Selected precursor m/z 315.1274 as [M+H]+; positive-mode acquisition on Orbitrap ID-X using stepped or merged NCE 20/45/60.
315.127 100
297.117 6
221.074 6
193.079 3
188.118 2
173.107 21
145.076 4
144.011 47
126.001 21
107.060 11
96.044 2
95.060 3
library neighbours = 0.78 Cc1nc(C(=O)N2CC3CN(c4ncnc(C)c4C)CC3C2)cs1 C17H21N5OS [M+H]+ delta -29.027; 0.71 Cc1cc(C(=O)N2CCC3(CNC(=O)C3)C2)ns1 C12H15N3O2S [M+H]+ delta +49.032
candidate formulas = C16H18N4OS (0.0 ppm), C12H23FO6S (+0.6 ppm), C15H22O5S (+4.2 ppm); 23 CHNOPSFCl formulas within 5 ppm
formula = C16H18N4OS
rdbe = 10
groups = amide, pyridine, pyrrolidine, thiazole
smiles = Cc1nc(C(=O)N2CCC3CN(c4ccccn4)CC32)cs1
name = 2-[1-(2-methyl-1,3-thiazole-4-carbonyl)-octahydropyrrolo[2,3-c]pyrrol-5-yl]pyridine
